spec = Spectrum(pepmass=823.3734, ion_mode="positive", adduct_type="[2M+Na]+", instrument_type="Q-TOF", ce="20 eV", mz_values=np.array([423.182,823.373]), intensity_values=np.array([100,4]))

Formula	C21H25FN4O3
